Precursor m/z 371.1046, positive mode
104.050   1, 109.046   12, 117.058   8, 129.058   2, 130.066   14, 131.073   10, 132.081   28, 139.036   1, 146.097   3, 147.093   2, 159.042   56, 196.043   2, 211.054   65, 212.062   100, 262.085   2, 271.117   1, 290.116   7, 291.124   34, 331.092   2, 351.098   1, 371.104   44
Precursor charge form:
[M+H]+
Possible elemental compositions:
C9H20Cl2N10S (+0.8 ppm), C10H17F2N6O5P (+1.9 ppm), C17H17F3N2O2S (+2.8 ppm), C11H22F3O8P (-8.4 ppm); 142 CHNOPSFCl formulas within 10 ppm
State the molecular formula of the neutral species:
C17H17F3N2O2S
Deduce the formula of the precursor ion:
C17H18F3N2O2S+
Interpreted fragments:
291.124 C17H16F3N+, 290.116 C17H15F3N+, 159.042 C8H6F3+, 131.073 C9H9N+
Contained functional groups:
aniline nitrogen; sulfonamide; benzene ring; trifluoromethyl
Report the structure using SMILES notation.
NS(=O)(=O)c1ccc2c(c1)N(Cc1ccccc1C(F)(F)F)CCC2
Which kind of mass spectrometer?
Bruker timsTOF Pro 2
CE:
stepped 20/40/60 eV
Collision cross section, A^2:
174.7
